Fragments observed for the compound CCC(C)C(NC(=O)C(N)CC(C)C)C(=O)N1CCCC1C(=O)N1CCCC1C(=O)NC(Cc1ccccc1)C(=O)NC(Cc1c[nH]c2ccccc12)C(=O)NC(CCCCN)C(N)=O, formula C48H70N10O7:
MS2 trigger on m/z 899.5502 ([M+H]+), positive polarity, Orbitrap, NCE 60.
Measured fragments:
strong (>30%): 70.0649 [C4H8N+] 120.0806 [C8H10N+]
medium (5-30%): 84.0806 [C5H10N+] 86.0962 [C5H12N+] 98.0599 126.0548 129.1022 [C6H13N2O+] 132.0808 [C9H10N+] 159.0916 [C10H11N2+] 167.1180 170.0601 175.0866 217.1338
weak (<5%): 103.0541 130.0652 [C9H8N+] 187.0864 195.1131 245.1285 298.1562 [C17H20N3O2+]
